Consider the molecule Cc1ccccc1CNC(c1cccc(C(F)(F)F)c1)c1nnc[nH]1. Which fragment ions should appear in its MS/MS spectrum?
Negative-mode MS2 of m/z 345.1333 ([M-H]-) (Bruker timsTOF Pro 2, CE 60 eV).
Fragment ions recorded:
196.038(100%)  184.038(99%)(C9H5F3N-)  225.052(61%)  226.060(42%)(C10H7F3N3-)  224.045(36%)(C10H5F3N3-)  93.021(13%)(C3HN4-)  145.026(11%)(C7H4F3-)  158.041(5%)  179.042(5%)  169.027(4%)(C9H4F3-)  144.024(4%)  206.054(3%)(C10H6F2N3-)  170.034(3%)(C9H5F3-)  204.038(3%)(C10H4F2N3-)  199.048(2%)  166.039(2%)(C10H4N3-)
